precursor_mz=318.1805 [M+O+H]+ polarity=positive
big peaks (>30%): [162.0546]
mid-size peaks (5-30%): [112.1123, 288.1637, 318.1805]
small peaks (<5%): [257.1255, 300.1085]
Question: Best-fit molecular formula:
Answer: C17H23N3O2
Question: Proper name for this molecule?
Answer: 3-methyl-6-({7-methyl-2,7-diazaspiro[4.4]nonan-2-yl}methyl)-2,3-dihydro-1,3-benzoxazol-2-one
Question: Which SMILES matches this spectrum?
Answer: CN1CCC2(CCN(Cc3ccc4c(c3)oc(=O)n4C)C2)C1
Question: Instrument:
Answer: Bruker timsTOF Pro 2
Question: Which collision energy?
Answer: 20 eV
Question: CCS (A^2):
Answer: 198.8
